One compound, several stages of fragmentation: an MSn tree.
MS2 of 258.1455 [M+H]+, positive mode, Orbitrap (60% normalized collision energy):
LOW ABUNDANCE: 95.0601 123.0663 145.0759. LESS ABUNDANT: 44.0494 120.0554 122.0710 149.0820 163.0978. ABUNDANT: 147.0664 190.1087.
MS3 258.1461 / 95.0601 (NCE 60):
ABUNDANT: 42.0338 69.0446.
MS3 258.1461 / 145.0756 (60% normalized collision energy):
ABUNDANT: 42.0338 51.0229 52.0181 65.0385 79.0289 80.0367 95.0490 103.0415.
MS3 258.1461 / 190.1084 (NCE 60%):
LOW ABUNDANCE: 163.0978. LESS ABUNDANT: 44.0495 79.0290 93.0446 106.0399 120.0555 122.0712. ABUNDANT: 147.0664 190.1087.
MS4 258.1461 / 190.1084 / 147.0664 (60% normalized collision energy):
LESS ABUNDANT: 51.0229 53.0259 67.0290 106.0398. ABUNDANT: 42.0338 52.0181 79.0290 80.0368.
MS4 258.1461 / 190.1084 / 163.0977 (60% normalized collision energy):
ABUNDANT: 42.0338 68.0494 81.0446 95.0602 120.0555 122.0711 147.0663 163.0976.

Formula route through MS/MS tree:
C12H16N7+, minus C7H9N5 gives C5H7N2+
C12H16N7+, minus C3H4N2 gives C9H12N5+, minus C2H5N gives C7H7N4+
C12H16N7+, minus C3H4N2 gives C9H12N5+, minus CHN gives C8H11N4+
{"formula": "C12H15N7", "smiles": "Cc1nc(NCCn2cccn2)c2cnn(C)c2n1"}
